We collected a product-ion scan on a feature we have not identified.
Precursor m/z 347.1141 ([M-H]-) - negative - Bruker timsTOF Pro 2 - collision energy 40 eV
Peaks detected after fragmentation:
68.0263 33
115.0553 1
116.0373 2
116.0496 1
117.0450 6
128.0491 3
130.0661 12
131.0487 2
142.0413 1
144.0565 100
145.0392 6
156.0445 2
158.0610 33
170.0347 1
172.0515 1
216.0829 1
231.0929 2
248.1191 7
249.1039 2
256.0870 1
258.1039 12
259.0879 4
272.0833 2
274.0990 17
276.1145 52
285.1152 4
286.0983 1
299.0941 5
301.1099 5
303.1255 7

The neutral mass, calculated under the [M-H]- assumption, is 347.1141 + 1.0073 = 348.1214 Da.
A 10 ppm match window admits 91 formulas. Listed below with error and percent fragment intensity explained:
C19H16N4O3 -2.5 ppm, 83%
C10H18FN8O3P -2.8 ppm, 85%
C11H18ClFN8O2 -3.3 ppm, 78%
Tied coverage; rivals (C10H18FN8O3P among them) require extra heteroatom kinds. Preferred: C19H16N4O3, -2.5 ppm, RDBE 14.
Candidate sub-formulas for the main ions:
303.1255 C18H15N4O-, loss of carbon dioxide (CO2)
276.1145 C17H14N3O-, loss of C2HNO2
274.0990 C17H12N3O-, loss of C2H3NO2
158.0610 C10H8NO-, loss of C9H7N3O2
144.0565 C8H6N3-, loss of C11H9NO3
130.0661 C9H8N-, loss of C10H7N3O3
68.0263 C2H2N3-, loss of C17H13NO3
Fragment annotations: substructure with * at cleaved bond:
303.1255 *C1Cc2ccccc2CN1C(=O)c1cccc(-n2cncn2)c1
144.0565 *c1cccc(-n2cncn2)c1
130.0661 *C1Cc2ccccc2CN1*
68.0263 *n1cncn1
Pretty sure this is O=C(O)C1Cc2ccccc2CN1C(=O)c1cccc(-n2cncn2)c1 - formula checks out as C19H16N4O3.
